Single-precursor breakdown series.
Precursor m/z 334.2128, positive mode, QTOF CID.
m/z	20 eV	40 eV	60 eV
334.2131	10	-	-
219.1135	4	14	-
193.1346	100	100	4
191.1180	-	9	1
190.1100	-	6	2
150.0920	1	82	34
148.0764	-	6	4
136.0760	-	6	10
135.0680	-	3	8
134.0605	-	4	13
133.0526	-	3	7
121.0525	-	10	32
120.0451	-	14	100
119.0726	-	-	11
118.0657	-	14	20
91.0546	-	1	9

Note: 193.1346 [C11H17N2O+] is the top peak at low CE, replaced by 120.0451 [C7H6NO+] once the energy is high.
ADDUCT: [M+H]+
FORMULA: C18H27N3O3
SMILES: COc1ccccc1N1CCN(C(=O)NC2CCOC2(C)C)CC1
